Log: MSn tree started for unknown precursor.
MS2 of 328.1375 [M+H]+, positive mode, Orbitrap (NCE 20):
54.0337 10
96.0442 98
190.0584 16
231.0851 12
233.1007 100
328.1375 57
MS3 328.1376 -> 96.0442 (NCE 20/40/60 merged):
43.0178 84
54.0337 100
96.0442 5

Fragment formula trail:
C14H17F3N5O+ -(C9H11F3N4)-> C5H6NO+
{"formula": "C14H16F3N5O", "smiles": "Cc1oncc1CN1CCN(c2nccc(C(F)(F)F)n2)CC1"}
